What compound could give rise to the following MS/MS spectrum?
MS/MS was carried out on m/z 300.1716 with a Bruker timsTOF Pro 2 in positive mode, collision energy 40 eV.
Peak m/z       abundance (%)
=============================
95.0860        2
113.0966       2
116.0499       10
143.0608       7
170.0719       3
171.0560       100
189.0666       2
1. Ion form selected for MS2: [M+H]+
2. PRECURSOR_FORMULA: C17H22N3O2+
3. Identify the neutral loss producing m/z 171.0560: C7H15NO
4. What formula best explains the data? C17H21N3O2
5. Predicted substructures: amide, benzene ring, imidazole
6. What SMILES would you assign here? CC1(CNC(=O)c2c[nH]c(-c3ccccc3)n2)CCOCC1
7. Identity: N-[(4-methyloxan-4-yl)methyl]-2-phenyl-1H-imidazole-4-carboxamide
